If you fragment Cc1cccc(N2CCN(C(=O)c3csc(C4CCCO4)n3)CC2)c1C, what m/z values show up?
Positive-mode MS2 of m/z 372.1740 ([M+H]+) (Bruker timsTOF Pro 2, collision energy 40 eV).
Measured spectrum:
{182.0275, 100.0}
{329.1324, 57.7}
{251.0852, 42.0}
{71.0493, 18.4}
{225.0697, 17.4}
{181.0434, 7.2}
{148.1127, 6.8}
{259.0900, 6.4}
{184.0255, 5.9}
{331.1315, 5.3}
{133.0888, 4.9}
{189.1383, 4.4}
{188.1310, 4.2}
{111.9854, 3.6}
{253.0818, 3.3}
{155.0275, 3.2}
CCS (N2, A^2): 194.1
